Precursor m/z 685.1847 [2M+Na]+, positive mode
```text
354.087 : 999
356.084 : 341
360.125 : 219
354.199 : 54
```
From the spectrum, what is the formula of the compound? C18H18ClNO3
Hydrogen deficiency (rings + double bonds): 10
MS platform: Bruker timsTOF Pro 2
Energy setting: 20 eV
Collision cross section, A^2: 263.5
